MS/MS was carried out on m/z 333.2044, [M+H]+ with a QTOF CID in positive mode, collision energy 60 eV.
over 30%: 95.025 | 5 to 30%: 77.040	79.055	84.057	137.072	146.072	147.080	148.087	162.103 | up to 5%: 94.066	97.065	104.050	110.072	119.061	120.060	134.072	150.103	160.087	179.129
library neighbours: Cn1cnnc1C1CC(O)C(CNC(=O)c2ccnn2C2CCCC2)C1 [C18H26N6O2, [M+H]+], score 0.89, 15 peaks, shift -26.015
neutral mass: 332.1961
candidate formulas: C15H29ClN4O2 (-2.3 ppm), C16H24N6O2 (+3.2 ppm), C15H28N2O6 (+7.2 ppm); 27 CHNOPSFCl formulas within 10 ppm
formula: C16H24N6O2
smiles: CCCn1nccc1C(=O)NCC1CC(c2nncn2C)CC1O
